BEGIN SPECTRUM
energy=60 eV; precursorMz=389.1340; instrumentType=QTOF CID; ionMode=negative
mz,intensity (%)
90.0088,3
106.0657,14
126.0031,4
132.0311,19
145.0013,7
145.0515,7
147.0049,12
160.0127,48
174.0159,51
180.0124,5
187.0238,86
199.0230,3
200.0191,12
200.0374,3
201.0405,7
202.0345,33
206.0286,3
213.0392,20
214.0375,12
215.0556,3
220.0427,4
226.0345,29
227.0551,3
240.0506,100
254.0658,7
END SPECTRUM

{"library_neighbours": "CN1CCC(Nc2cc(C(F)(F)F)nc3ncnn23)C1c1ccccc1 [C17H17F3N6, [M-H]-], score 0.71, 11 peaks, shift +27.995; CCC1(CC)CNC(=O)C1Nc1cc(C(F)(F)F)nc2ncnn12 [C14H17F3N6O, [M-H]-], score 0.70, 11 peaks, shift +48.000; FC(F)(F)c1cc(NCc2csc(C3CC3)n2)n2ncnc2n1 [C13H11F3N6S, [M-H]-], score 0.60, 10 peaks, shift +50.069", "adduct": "[M-H]-", "candidate_formulas": "C18H17F3N6O (-0.8 ppm), C19H25ClF2O4 (+0.9 ppm), C12H27FN4O5S2 (+1.5 ppm), C14H32Cl2N4S2 (-8.4 ppm); 136 CHNOPSFCl formulas within 10 ppm", "formula": "C18H17F3N6O", "fragments": "240.0506 C9H5F3N5-, 202.0345 C6H3F3N5-, 187.0238 C6H2F3N4-", "smiles": "Cc1ccc(N2CCCC(Nc3cc(C(F)(F)F)nc4ncnn34)C2=O)cc1"}
